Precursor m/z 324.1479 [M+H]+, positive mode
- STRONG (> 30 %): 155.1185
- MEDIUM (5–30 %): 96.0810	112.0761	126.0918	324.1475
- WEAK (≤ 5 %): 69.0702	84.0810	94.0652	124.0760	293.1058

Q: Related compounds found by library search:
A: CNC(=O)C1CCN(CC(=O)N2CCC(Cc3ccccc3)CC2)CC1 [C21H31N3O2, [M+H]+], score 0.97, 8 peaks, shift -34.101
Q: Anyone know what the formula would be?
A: C16H22ClN3O2
Q: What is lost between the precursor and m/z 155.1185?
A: C8H8ClNO
Q: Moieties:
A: amide, tertiary amine, benzene ring, piperidine, aryl chloride
Q: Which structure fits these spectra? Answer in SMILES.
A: CNC(=O)C1CCN(CCC(=O)Nc2cccc(Cl)c2)CC1
Q: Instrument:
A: Bruker timsTOF Pro 2
Q: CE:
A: stepped 20/40/60 eV
Q: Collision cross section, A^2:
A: 179.4
